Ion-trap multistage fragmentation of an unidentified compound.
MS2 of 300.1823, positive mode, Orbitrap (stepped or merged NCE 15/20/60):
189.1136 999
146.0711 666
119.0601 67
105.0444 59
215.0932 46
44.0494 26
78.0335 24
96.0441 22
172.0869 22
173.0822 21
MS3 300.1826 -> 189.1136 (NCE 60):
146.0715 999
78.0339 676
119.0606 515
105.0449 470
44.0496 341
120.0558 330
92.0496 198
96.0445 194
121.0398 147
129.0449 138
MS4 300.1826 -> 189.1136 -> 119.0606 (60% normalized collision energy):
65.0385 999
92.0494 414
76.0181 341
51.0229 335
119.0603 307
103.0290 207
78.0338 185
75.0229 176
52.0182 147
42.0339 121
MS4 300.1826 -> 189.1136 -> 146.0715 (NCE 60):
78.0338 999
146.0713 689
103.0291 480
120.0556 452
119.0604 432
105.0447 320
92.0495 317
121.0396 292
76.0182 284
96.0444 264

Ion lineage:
C16H22N5O+ -(C6H9NO)-> C10H13N4+ -(C3H6N2)-> C7H7N2+
C16H22N5O+ -(C6H9NO)-> C10H13N4+ -(C2H5N)-> C8H8N3+
Adduct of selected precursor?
[M+H]+
Identify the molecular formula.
C16H21N5O
Tentative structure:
N#Cc1cccnc1N1CCN(C(=O)NCC2CCC2)CC1
